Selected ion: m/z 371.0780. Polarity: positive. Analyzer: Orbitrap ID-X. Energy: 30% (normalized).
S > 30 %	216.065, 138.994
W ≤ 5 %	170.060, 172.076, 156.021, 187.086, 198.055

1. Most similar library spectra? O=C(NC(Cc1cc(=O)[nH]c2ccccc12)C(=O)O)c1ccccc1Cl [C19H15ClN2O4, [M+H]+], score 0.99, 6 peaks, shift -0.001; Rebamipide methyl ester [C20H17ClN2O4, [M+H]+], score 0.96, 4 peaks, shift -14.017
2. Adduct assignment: [M+H]+
3. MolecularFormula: C19H15ClN2O4
4. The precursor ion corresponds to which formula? C19H16ClN2O4+
5. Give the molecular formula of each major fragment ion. 216.065 C12H10NO3+; 170.060 C11H8NO+; 138.994 C7H4ClO+
6. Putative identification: rebamipide
7. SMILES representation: c1cc(Cl)ccc1C(=O)NC(Cc1cc(=O)[nH]c2ccccc12)C(=O)O
